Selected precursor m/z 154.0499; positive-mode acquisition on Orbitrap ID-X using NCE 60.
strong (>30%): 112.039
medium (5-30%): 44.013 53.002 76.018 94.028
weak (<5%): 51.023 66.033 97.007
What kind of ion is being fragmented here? [M+H]+. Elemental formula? C7H7NO3. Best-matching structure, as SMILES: COC(=O)c1ccc(O)cn1.
